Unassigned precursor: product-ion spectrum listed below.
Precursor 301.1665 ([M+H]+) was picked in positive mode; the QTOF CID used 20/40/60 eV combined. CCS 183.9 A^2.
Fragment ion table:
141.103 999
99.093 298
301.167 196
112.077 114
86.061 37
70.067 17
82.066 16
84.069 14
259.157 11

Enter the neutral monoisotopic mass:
300.1586
Ion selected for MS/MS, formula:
C16H21N4O2+
Propose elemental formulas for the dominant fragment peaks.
141.103 C7H13N2O+, 112.077 C6H10NO+, 99.093 C5H11N2+, 86.061 C4H8NO+
Peak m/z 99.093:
C5H11N2+
Identify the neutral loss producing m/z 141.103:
C9H8N2O
What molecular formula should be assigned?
C16H20N4O2
What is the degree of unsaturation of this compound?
9
List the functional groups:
amide, tertiary amine, nitrile, benzene ring, piperazine
Give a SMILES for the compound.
CC(=O)N1CCN(CCC(=O)Nc2ccc(C#N)cc2)CC1
